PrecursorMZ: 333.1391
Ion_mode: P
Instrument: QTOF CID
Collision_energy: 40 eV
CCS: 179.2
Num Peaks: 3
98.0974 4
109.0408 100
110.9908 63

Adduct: [M+H]+. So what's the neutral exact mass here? 332.1307. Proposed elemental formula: C16H20N4O2S. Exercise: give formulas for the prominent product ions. 110.9908 C5H3OS+, 109.0408 C5H5N2O+, 98.0974 C6H12N+. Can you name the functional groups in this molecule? amide; piperidine; thiophene; pyrazole. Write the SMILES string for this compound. Cn1cc(C(=O)NCC2CCN(C(=O)c3ccsc3)CC2)cn1.
